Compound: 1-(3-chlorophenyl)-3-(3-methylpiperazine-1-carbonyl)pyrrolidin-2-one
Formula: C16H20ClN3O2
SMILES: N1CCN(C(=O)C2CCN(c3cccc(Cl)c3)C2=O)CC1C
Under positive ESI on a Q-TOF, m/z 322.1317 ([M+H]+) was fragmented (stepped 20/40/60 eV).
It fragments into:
<peaks>
101.1078[150]
111.0002[35]
130.0658[50]
131.0730[33]
138.0113[68]
166.0427[45]
194.0374[143]
221.0482[170]
222.0323[113]
265.0749[286]
305.1069[66]
322.1324[999]
</peaks>
CCS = 177.8
